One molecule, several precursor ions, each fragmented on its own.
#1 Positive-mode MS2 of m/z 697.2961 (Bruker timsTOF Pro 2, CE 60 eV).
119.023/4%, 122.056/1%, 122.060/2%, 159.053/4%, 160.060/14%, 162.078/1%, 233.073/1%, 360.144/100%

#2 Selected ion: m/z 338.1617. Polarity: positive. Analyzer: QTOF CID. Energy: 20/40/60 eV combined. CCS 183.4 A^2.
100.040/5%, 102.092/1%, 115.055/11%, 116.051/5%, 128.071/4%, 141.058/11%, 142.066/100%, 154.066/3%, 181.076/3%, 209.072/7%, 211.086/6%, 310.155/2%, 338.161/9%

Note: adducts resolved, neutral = 337.1534 from 697.2961 as [2M+Na]+, 337.1544 from 338.1617 as [M+H]+.
{"formula": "C18H19N5O2", "fragments": "from the [2M+Na]+ precursor, 360.144 C18H19N5NaO2+", "smiles": "COC1CCN(C(=O)c2cn(Cc3ccc4ncccc4c3)nn2)C1", "name": "6-{[4-(3-methoxypyrrolidine-1-carbonyl)-1H-1,2,3-triazol-1-yl]methyl}quinoline"}
